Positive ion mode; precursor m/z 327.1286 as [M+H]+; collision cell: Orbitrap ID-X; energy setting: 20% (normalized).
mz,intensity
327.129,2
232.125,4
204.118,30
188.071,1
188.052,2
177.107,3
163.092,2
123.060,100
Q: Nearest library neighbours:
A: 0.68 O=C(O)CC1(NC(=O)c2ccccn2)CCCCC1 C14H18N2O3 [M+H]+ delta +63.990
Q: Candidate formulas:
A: C14H19FN4O2S (+0.1 ppm), C14H16F6N2 (-1.4 ppm), C22H15FN2 (-1.8 ppm), C18H24Cl2O (+2.8 ppm); 25 CHNOPSFCl formulas within 5 ppm
Q: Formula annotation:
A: C14H19FN4O2S
Q: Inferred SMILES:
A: Cc1cc(F)ccc1Cn1cc(C(C)(C)NS(C)(=O)=O)nn1
